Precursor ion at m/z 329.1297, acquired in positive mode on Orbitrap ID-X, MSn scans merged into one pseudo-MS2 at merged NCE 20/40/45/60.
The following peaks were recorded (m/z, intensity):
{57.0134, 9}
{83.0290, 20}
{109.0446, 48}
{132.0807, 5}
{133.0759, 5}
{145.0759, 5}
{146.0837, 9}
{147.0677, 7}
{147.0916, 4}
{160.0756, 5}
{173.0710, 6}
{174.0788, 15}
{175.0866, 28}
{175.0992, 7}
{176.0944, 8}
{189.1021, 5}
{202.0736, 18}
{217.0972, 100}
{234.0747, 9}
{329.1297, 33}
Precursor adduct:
[M+H]+
What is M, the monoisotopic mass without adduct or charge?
328.1223
Can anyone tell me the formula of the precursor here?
C18H18FN2O3+
Annotate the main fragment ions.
217.0972 C12H13N2O2+; 202.0736 C11H10N2O2+; 176.0944 C10H12N2O+; 175.0866 C10H11N2O+; 174.0788 C10H10N2O+; 146.0837 C9H10N2+; 109.0446 C7H6F+; 83.0290 C5H4F+
Can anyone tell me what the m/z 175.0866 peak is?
C10H11N2O+
Loss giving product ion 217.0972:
C6H5FO
Anything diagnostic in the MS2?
109.0446 = fluorobenzyl
Which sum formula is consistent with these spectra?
C18H17FN2O3
Total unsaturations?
11
Anyone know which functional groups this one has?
amide, lactam, benzene ring, aryl fluoride
In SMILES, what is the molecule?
CN1C(=O)CCc2cc(NC(=O)COc3ccc(F)cc3)ccc21
